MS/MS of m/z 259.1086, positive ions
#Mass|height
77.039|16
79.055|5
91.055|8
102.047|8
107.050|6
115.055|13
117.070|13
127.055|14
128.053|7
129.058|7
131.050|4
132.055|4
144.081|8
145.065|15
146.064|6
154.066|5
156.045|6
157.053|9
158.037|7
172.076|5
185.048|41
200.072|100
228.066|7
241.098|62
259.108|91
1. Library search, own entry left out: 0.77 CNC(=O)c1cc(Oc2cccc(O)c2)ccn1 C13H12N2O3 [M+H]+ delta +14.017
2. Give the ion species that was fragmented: [M+H]+
3. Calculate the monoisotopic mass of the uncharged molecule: 258.1004
4. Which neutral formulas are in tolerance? C11H15FN2O4 (-1.0 ppm), C11H21ClF2S (-2.8 ppm), C12H19O4P (-3.0 ppm), C14H14N2O3 (+3.4 ppm), C14H14F4 (-7.1 ppm); 25 CHNOPSFCl formulas within 10 ppm
5. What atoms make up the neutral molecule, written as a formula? C14H14N2O3
6. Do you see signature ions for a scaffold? 77.039 = phenyl
7. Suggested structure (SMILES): CNC(=O)c1cc(Oc2cccc(O)c2C)ccn1
8. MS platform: Bruker timsTOF Pro 2
9. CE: stepped 20/40/60 eV
10. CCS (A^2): 159.8
